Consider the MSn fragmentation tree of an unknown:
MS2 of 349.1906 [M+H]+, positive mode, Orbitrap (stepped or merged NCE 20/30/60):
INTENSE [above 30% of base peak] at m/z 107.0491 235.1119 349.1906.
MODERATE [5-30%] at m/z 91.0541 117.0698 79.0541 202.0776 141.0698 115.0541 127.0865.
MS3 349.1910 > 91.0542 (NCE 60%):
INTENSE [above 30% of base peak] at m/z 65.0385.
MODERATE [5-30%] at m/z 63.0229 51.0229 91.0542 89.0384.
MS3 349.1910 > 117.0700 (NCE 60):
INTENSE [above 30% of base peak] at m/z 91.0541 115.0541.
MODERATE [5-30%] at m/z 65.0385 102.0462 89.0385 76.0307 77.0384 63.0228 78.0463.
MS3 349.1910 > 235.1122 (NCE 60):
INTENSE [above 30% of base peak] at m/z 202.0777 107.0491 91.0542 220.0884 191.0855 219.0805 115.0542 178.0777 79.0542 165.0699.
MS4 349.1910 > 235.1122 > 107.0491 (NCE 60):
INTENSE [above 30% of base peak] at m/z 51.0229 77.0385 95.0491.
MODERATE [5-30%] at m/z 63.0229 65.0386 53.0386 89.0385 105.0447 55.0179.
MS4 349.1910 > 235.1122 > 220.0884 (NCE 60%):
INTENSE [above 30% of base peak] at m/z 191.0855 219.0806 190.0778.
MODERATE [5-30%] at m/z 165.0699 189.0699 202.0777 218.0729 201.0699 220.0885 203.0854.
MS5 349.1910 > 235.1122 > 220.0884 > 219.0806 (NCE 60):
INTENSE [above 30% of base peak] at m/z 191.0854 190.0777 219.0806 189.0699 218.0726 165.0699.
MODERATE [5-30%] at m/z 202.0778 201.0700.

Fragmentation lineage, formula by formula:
C22H25N2O2+ -(C15H18N2O2)-> C7H7+
C22H25N2O2+ -(C13H16N2O2)-> C9H9+
C22H25N2O2+ -(C5H10N2O)-> C17H15O+ -(C10H8)-> C7H7O+
C22H25N2O2+ -(C5H10N2O)-> C17H15O+ -(CH3)-> C16H12O+ -(H)-> C16H11O+
- Neutral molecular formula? C22H24N2O2
- Structure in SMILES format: CN(CCC=C1c2ccccc2COc2ccccc21)C1CCNC1=O
